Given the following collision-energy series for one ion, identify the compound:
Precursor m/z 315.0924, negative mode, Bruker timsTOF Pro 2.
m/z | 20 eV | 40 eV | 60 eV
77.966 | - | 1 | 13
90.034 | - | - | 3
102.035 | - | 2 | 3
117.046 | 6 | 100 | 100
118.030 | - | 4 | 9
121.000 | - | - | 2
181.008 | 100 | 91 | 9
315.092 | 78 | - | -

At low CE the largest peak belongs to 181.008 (C7H5N2O2S-); by high CE, 117.046 (C7H5N2-) is largest.
Give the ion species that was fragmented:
[M-H]-
Main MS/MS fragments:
181.008 C7H5N2O2S-, 117.046 C7H5N2-, 77.966 NO2S-
What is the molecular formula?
C15H16N4O2S
Elucidated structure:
N#Cc1cccc(S(=O)(=O)NCc2cnn3c2CCCC3)c1
